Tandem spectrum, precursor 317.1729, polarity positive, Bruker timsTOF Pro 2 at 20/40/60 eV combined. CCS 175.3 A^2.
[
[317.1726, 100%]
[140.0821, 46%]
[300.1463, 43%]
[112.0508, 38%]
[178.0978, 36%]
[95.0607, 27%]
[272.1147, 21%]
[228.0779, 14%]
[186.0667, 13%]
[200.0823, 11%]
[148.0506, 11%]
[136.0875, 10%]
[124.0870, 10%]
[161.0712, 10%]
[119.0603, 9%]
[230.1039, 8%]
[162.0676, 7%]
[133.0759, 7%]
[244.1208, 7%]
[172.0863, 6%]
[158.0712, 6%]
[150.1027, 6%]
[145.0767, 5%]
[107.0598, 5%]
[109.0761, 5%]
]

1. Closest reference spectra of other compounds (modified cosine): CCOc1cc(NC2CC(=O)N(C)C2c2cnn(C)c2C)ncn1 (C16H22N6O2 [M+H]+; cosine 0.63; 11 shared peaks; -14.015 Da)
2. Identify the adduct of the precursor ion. [M+H]+
3. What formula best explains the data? C15H20N6O2
4. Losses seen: H3N (ammonia) to 300.1463
5. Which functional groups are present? lactam, pyrazole, pyrimidine
6. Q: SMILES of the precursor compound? c1(NC2CCC(=O)NC2c2cnn(C)c2)cc(OCC)ncn1
